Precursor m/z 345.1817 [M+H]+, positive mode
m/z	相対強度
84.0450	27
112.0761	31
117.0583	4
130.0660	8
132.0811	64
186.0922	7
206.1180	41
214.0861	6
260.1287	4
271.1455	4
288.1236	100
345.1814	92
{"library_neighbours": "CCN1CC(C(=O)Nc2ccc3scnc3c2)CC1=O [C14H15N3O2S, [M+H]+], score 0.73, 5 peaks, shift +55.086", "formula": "C19H24N2O4", "precursor_ion": "C19H25N2O4+", "smiles": "CCOC(=O)C1CCN(C(=O)C2CC(=O)N(CC)C2)c2ccccc21", "instrument": "Bruker timsTOF Pro 2", "collision_energy": "20/40/60 eV combined", "ccs": "258.9"}
